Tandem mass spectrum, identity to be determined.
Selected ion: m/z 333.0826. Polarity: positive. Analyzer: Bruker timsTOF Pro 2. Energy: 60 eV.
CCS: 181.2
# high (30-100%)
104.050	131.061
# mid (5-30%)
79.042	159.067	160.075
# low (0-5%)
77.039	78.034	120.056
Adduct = [M+H]+
Formula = C15H13FN4O2S
Groups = aniline nitrogen; sulfonamide; benzene ring; pyridine; pyrazole; aryl fluoride
Smiles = Cc1ccc(F)cc1S(=O)(=O)Nc1cc(-c2cccnc2)n[nH]1
